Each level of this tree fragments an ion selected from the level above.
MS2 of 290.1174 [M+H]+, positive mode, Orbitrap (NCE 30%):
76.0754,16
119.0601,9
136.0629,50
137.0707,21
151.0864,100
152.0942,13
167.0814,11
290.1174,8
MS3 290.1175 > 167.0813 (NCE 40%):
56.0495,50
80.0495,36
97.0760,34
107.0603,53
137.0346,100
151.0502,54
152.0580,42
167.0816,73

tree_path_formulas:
C11H20N3O4S+ -(C3H9NO2S)-> C8H11N2O2+
Formula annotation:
C11H19N3O4S
Output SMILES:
CCNS(=O)(=O)c1cc(OC)ncc1NCCOC
Record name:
N-ethyl-2-methoxy-5-[(2-methoxyethyl)amino]pyridine-4-sulfonamide
